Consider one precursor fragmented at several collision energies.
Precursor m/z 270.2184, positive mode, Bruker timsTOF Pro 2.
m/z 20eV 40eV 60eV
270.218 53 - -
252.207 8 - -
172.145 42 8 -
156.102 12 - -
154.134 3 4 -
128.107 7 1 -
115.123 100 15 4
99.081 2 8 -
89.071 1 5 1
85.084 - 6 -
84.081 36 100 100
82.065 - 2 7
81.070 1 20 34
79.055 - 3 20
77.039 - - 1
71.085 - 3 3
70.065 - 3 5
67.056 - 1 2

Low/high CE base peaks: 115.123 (C6H15N2+) / 84.081 (C5H10N+).
ADDUCT	[M+H]+
FRAGMENTS	172.145 C8H18N3O+; 156.102 C8H14NO2+; 115.123 C6H15N2+; 84.081 C5H10N+; 81.070 C6H9+; 79.055 C6H7+
FORMULA	C14H27N3O2
SMILES	CNC1CCN(C(=O)CNC(=O)CCC(C)C)CC1
